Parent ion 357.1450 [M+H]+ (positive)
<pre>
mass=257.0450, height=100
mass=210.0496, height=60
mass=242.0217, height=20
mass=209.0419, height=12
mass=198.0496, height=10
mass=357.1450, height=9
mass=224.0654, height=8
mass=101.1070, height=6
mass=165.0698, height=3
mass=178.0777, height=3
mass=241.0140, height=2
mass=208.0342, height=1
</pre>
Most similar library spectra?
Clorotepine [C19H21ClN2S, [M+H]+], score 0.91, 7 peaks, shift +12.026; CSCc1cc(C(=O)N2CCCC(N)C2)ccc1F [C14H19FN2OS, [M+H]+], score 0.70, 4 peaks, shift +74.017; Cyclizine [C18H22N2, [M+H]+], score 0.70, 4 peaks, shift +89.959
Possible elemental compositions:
C25H18F2 (+0.2 ppm), C20H24N2S2 (-1.0 ppm), C19H20N2O5 (+1.4 ppm); 33 CHNOPSFCl formulas within 5 ppm
What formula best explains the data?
C20H24N2S2
Note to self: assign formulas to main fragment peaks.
257.0450 C15H13S2+, 242.0217 C14H10S2+, 210.0496 C14H10S+, 209.0419 C14H9S+, 198.0496 C13H10S+
Chemical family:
Benzothiepins / Dibenzothiepins
Detected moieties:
tertiary amine, thioether, benzene ring, piperazine
Elucidated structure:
CSc1ccc2c(c1)C(N1CCN(C)CC1)Cc1ccccc1S2
Instrument:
Orbitrap ID-X
CE:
NCE 15/20/60 merged
